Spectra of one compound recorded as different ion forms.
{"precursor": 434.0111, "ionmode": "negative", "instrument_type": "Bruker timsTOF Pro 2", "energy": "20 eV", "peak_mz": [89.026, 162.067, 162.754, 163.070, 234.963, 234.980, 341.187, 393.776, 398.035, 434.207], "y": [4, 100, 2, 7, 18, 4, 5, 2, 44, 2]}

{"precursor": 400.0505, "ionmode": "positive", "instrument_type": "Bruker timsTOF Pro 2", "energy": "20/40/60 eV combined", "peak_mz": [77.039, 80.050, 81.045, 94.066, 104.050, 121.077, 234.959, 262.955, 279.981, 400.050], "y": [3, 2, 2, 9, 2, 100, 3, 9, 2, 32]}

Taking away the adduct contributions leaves 399.0417 from 434.0111 as [M+Cl]-, 399.0432 from 400.0505 as [M+H]+.
Question: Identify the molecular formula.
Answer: C17H13ClF3N3OS
Question: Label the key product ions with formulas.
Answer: from the [M+Cl]- precursor, 398.035 C17H12ClF3N3OS-, 162.067 C8H8N3O-, 89.026 C6H3N-
Question: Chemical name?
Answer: 3-chloro-N-(4,5,6,7-tetrahydro-1H-indazol-6-yl)-6-(trifluoromethyl)-1-benzothiophene-2-carboxamide
Question: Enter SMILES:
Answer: O=C(NC1CCc2cn[nH]c2C1)c1sc2cc(C(F)(F)F)ccc2c1Cl
